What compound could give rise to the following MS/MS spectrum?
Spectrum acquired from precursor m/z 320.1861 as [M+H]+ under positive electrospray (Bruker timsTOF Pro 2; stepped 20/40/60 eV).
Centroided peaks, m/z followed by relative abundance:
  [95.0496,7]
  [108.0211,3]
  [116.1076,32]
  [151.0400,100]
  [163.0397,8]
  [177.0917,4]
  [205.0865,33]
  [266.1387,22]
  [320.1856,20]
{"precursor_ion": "C18H26NO4+", "fragments": "266.1387 C14H20NO4+; 205.0865 C12H13O3+; 177.0917 C11H13O2+; 163.0397 C9H7O3+; 151.0400 C8H7O3+; 116.1076 C6H14NO+; 108.0211 C6H4O2+; 95.0496 C6H7O+", "formula": "C18H25NO4", "groups": "amide; methoxy; benzene ring", "smiles": "COc1ccc(C(=O)N2CCOCCC2C)c(OCC2CC2)c1"}
